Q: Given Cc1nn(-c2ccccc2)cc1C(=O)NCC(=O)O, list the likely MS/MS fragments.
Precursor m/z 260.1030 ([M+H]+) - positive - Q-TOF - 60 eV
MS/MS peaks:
ions = [(77.039, 100), (89.039, 25), (91.055, 26), (103.055, 17), (104.050, 50), (116.050, 47), (117.058, 28), (157.076, 18)]
